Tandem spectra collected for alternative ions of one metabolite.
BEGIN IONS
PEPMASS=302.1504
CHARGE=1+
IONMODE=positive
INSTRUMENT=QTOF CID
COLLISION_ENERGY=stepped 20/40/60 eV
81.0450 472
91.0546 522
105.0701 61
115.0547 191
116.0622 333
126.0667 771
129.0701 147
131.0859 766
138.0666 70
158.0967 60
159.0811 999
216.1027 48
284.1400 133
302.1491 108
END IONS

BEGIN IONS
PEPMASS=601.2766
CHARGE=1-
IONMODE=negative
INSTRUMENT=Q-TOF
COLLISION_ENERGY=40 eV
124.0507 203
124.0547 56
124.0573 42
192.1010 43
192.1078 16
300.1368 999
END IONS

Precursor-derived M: 301.1431 from 302.1504 as [M+H]+, 301.1419 from 601.2766 as [2M-H]-.
FORMULA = C16H19N3O3
FRAGMENTS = from the [M+H]+ precursor, 159.0811 C11H11O+, 131.0859 C10H11+, 126.0667 C5H8N3O+, 91.0546 C7H7+, 81.0450 C4H5N2+
SMILES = c1(CC(CNC(=O)Cn2cccn2)C(=O)O)cccc(C)c1
NAME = 2-[(3-methylphenyl)methyl]-3-[2-(1H-pyrazol-1-yl)acetamido]propanoic acid
